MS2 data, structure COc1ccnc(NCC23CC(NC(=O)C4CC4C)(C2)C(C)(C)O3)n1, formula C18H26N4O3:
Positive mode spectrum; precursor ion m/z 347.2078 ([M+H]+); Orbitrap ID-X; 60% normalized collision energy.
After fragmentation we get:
[122.096, 100]; [55.054, 46]; [83.049, 44]; [138.066, 37]; [107.073, 28]; [105.070, 26]; [230.129, 21]; [109.039, 17]; [126.066, 16]; [203.118, 13]; [95.085, 10]; [161.107, 8].
